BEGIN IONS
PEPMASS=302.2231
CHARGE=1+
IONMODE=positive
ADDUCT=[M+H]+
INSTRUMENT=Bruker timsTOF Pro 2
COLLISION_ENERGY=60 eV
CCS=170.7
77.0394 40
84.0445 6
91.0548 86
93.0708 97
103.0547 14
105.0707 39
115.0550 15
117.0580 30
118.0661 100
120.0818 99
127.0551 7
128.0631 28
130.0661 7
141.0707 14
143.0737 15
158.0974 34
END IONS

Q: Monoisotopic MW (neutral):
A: 301.2154
Q: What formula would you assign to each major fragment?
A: 120.0818 C8H10N+; 118.0661 C8H8N+; 93.0708 C7H9+
Q: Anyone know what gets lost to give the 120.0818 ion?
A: C10H18N2O
Q: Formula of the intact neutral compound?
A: C18H27N3O
Q: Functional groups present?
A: amide, primary amine, tertiary amine, benzene ring, piperidine
Q: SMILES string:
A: CC1CCCCN1Cc1ccccc1CNC(=O)C1(N)CC1
